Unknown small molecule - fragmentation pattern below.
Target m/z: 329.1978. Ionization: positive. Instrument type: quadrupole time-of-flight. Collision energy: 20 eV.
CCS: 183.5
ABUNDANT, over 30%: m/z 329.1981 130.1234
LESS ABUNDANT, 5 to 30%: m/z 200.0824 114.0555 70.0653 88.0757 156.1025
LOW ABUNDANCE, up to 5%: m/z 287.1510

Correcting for [M+H]+, the parent compound comes out at 329.1978 - 1.0073 = 328.1905 Da.
Against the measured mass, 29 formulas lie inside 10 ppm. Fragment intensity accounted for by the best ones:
C15H25FN4O3 -1.7 ppm, 100%
C18H24N4O2 +1.8 ppm, 100%
C16H29N2O3P -3.2 ppm, 100%
C17H29ClN2O2 -3.8 ppm, 100%
Result: C18H24N4O2 (+1.8 ppm, RDBE 9). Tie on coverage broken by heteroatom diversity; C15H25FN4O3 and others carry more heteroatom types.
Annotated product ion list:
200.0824 C11H10N3O+, loss of C7H15NO
156.1025 C8H14NO2+, loss of C10H11N3
130.1234 C7H16NO+, loss of C11H9N3O
114.0555 C5H8NO2+, loss of C13H17N3
88.0757 C4H10NO+, loss of C14H15N3O
70.0653 C4H8N+, loss of C14H17N3O2; pyrrolinium (proline/pyrrolidine immonium)
Fragment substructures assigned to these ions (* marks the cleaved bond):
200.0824 *C(=O)Nc1nn(C)cc1-c1ccccc1
156.1025 *C(=O)N1CCC(OC(C)C)C1
130.1234 *N1CCC(OC(C)C)C1
114.0555 *OC1CCN(C(*)=O)C1
Formula C18H24N4O2 - structure c1ccc(-c2cn(C)nc2NC(=O)N2CCC(OC(C)C)C2)cc1.
